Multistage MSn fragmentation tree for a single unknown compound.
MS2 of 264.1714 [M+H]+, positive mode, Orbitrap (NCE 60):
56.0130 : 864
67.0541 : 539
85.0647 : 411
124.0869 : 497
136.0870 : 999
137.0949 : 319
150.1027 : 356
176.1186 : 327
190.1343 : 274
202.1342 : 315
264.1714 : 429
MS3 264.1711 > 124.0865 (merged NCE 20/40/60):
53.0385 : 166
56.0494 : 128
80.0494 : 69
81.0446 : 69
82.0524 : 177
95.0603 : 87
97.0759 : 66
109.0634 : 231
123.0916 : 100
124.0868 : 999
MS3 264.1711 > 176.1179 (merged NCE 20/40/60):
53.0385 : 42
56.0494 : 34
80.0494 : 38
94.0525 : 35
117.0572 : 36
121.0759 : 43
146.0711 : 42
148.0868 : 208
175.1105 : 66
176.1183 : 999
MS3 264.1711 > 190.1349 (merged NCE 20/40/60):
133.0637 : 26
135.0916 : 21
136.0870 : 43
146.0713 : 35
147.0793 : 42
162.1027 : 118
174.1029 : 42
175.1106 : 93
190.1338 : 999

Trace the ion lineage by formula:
C14H22N3O2+ -(C8H12O2)-> C6H10N3+
C14H22N3O2+ -(C4H8O2)-> C10H14N3+
C14H22N3O2+ -(C3H6O2)-> C11H16N3+
1. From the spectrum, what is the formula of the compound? C14H21N3O2
2. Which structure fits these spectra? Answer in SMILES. CCc1cc(N2CCCC(CCC(=O)O)C2)ncn1
